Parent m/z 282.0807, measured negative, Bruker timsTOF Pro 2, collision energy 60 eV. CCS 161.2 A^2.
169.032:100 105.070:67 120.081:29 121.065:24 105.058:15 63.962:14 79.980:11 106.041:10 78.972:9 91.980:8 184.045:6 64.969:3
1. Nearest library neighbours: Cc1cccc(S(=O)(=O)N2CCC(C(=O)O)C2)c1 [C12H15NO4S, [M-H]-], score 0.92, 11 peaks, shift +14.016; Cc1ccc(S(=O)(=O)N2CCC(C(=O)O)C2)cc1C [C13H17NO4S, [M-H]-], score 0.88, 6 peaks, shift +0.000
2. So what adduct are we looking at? [M-H]-
3. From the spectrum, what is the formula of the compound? C13H17NO4S
4. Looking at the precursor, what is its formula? C13H16NO4S-
5. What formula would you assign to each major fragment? 169.032 C8H9O2S-, 105.070 C8H9-, 91.980 CH2NO2S-, 79.980 H2NO2S-, 78.972 HNO2S-, 63.962 O2S-
6. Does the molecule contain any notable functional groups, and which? carboxylic acid, sulfonamide, benzene ring, pyrrolidine
7. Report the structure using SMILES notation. CCc1cccc(S(=O)(=O)N2CCC(C(=O)O)C2)c1
8. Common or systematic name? 1-(3-ethylbenzenesulfonyl)pyrrolidine-3-carboxylic acid
